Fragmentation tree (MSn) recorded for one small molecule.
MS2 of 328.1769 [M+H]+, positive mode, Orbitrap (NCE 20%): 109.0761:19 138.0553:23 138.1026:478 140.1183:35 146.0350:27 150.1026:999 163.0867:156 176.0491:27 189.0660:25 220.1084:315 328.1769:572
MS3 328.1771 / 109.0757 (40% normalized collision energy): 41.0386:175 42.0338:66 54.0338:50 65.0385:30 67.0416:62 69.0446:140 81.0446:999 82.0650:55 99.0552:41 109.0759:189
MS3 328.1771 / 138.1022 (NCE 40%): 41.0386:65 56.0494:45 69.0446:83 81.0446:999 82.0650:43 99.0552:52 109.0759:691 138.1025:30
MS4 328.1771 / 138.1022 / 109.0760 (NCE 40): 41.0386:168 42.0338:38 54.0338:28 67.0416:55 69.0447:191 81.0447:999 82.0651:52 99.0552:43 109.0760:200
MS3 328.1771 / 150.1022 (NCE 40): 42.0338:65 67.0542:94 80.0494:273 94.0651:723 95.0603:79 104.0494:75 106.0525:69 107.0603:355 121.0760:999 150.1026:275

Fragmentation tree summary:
C17H22N5O2+, minus C11H13N3O2 gives C6H9N2+
C17H22N5O2+, minus C10H10N2O2 gives C7H12N3+, minus CH3N gives C6H9N2+
C17H22N5O2+, minus C9H10N2O2 gives C8H12N3+
- What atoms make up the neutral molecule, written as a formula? C17H21N5O2
- Structure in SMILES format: CC(=O)Nc1cccc(NC(=O)CN2Cc3cn[nH]c3C(C)C2)c1
- Name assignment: N-(3-acetamidophenyl)-2-{7-methyl-2H,4H,5H,6H,7H-pyrazolo[4,3-c]pyridin-5-yl}acetamide
